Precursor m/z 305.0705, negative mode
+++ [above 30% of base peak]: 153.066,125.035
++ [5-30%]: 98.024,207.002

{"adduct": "[M-H]-", "neutral_mass": "306.0771", "candidate_formulas": "C15H15ClN2O3 (+2.1 ppm), C15H15ClF4 (-6.7 ppm), C9H13F2N6O2P (-9.1 ppm); 68 CHNOPSFCl formulas within 10 ppm", "formula": "C15H15ClN2O3", "fragments": "153.066 C7H9N2O2-, 125.035 C5H5N2O2-, 98.024 C4H4NO2-", "smiles": "O=C1CC(N(C(=O)Cc2ccccc2Cl)C2CC2)C(=O)N1", "instrument": "Bruker timsTOF Pro 2", "collision_energy": "40 eV", "ccs": "171.4"}
